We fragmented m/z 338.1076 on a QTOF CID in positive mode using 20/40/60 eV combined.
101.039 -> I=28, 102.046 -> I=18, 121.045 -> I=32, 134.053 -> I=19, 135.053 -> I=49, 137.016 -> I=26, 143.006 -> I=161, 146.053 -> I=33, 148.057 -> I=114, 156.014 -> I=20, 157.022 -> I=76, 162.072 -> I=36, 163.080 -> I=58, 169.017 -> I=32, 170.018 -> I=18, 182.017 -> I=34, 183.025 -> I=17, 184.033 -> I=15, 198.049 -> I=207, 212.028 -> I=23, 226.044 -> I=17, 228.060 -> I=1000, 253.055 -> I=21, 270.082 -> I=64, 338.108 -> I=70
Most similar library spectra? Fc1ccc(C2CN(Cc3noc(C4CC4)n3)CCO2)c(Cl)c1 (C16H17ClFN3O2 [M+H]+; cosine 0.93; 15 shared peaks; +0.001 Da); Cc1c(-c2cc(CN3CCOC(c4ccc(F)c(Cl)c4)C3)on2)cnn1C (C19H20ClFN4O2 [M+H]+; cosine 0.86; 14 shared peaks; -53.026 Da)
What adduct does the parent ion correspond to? [M+H]+
Which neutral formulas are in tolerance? C16H17ClFN3O2 (+2.9 ppm), C9H19F4N5S2 (-4.4 ppm), C11H15ClF3N7 (-7.8 ppm), C9H22ClFN3O5P (+10.0 ppm); 74 CHNOPSFCl formulas within 10 ppm
Top-ranked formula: C16H17ClFN3O2
Peak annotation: 228.060 C11H12ClFNO+; 198.049 C10H10ClFN+; 143.006 C7H5ClF+
Mass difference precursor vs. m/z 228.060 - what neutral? C5H6N2O
Total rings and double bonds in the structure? 9
Can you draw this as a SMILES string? Fc1ccc(C2CN(Cc3noc(C4CC4)n3)CCO2)cc1Cl
